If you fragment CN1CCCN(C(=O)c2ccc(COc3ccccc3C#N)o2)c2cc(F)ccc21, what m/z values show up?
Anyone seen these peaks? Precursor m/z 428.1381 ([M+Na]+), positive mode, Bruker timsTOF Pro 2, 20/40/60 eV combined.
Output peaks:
91.0555	7
109.0281	5	C6H5O2+
177.0821	4	C10H10FN2+
178.0914	4	C10H11FN2+
260.0895	4
287.1214	5
310.1092	11	C16H16FN2NaO2+
428.1388	100	C23H20FN3NaO3+
